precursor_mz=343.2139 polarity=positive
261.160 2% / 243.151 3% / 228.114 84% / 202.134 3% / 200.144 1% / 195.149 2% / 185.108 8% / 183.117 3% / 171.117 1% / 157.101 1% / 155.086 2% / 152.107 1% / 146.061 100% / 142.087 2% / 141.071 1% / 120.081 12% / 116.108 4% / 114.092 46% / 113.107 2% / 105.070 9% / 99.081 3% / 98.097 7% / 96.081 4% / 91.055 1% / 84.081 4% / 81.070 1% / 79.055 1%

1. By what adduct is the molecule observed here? [M+H]+
2. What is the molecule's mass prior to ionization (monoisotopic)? 342.2056
3. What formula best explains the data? C19H26N4O2
4. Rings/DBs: 9
5. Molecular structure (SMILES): Cc1nccn1Cc1cccc(CNC(=O)N2CCCC2(C)CO)c1
6. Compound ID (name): 2-(hydroxymethyl)-2-methyl-N-({3-[(2-methyl-1H-imidazol-1-yl)methyl]phenyl}methyl)pyrrolidine-1-carboxamide
7. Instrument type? Bruker timsTOF Pro 2
8. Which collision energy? 40 eV
9. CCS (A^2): 176.3
